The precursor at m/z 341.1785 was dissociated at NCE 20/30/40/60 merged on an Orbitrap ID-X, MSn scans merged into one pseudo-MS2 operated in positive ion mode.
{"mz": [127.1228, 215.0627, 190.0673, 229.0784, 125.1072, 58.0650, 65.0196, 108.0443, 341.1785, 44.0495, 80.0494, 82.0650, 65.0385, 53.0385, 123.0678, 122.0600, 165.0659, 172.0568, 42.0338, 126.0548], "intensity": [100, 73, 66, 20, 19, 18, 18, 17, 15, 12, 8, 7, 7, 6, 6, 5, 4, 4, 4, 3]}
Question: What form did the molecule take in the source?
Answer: [M+H]+
Question: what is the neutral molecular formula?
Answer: C16H22F2N4O2
Question: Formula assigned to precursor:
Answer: C16H23F2N4O2+
Question: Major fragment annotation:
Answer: 229.0784 C10H11F2N2O2+; 215.0627 C9H9F2N2O2+; 127.1228 C7H15N2+
Question: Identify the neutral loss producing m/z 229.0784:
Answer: C6H12N2
Question: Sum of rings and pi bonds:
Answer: 7
Question: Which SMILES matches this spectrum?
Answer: C12CN(C)CC1CN(C(=O)NCc1cc(OCC(F)F)ccn1)C2
